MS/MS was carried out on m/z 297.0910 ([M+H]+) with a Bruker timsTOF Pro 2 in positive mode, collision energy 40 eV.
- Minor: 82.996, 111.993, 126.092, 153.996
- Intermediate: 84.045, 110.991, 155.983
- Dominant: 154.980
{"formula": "C13H16N2O4S", "smiles": "CC(C)N1CCC(NC(=O)c2ccc(C(=O)O)s2)C1=O", "name": "5-{[2-oxo-1-(propan-2-yl)pyrrolidin-3-yl]carbamoyl}thiophene-2-carboxylic acid"}
